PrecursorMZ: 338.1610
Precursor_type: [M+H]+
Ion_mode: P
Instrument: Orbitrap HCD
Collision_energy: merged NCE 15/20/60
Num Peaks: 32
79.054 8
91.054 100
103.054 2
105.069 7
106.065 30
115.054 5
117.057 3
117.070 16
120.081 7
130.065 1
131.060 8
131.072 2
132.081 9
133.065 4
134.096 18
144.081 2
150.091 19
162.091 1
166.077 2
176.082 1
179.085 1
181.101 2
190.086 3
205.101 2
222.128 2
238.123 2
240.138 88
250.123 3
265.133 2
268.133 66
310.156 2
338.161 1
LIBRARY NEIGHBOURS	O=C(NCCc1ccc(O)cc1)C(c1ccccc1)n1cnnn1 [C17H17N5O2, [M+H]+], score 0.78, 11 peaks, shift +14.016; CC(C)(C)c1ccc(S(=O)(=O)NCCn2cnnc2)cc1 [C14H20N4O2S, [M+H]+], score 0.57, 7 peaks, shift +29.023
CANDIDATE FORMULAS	C10H20F5N5O2 (0.0 ppm), C14H24FNO7 (+0.1 ppm), C18H19N5O2 (-0.4 ppm), C18H27NOS2 (+0.9 ppm), C13H22F3N5S (-3.2 ppm); 18 CHNOPSFCl formulas within 5 ppm
FORMULA	C18H19N5O2
SMILES	c1ccc(C(C(=O)NC(CO)Cc2ccccc2)n2cnnn2)cc1
